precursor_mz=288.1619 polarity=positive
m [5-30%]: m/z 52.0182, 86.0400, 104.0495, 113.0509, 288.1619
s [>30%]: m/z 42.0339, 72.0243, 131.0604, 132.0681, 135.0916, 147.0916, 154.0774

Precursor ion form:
[M+H]+
Formula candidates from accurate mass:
C15H18FN5 (0.0 ppm), C11H23F2NO5 (+0.7 ppm), C12H19F2N5O (-4.0 ppm); 6 CHNOPSFCl formulas within 5 ppm
MolecularFormula:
C15H18FN5
Candidate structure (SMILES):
Cc1cc(C)nc(C2CN(c3nc(C)nc(C)c3F)C2)n1
Name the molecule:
4-[3-(4,6-dimethylpyrimidin-2-yl)azetidin-1-yl]-5-fluoro-2,6-dimethylpyrimidine
Instrument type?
Orbitrap ID-X, MSn scans merged into one pseudo-MS2
CE:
NCE 20/40/45/60 merged
